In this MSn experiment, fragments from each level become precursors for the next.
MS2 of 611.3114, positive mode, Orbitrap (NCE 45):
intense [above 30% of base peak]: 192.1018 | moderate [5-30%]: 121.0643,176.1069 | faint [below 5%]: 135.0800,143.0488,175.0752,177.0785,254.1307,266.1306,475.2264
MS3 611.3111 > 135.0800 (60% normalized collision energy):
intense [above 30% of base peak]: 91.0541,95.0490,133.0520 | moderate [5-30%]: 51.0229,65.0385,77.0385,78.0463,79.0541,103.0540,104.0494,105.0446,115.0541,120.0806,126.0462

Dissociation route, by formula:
C37H43N2O6+ -(C28H32N2O5)-> C9H11O+
{"adduct": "[M+H]+", "formula": "C37H42N2O6", "smiles": "COc1ccc(CC2c3cc(Oc4cc(CC5c6cc(O)c(OC)cc6CCN5C)ccc4O)c(OC)cc3CCN2C)cc1", "name": "Isoliensinine"}
